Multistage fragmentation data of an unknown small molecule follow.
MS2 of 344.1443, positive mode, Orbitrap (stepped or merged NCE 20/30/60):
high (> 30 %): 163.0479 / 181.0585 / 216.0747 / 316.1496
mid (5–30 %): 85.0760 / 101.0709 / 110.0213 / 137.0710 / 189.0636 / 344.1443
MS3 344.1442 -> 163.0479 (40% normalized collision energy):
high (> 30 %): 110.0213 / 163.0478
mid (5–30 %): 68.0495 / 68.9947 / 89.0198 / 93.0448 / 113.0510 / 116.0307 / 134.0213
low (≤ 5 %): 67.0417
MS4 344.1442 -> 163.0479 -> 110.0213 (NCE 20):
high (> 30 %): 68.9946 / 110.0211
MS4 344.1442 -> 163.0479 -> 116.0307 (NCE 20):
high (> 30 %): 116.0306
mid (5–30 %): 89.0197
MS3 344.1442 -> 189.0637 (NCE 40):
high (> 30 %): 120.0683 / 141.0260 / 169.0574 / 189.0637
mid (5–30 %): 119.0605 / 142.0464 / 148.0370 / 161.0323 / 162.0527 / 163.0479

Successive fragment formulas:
C13H17F3N7O+ -(C7H11N5O)-> C6H6F3N2+ -(C3H3N)-> C3H3F3N+
C13H17F3N7O+ -(C7H11N5O)-> C6H6F3N2+ -(CH2FN)-> C5H4F2N+
adduct	[M+H]+
formula	C13H16F3N7O
smiles	Cn1nc(Cn2cc(CN3CCNC(=O)C3)nn2)cc1C(F)(F)F
